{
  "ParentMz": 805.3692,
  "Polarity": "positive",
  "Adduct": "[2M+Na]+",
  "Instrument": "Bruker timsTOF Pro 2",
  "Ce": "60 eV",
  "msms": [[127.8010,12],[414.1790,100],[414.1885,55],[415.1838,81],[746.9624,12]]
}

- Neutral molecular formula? C23H25N3O3
- Main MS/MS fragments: 414.1790 C23H25N3NaO3+
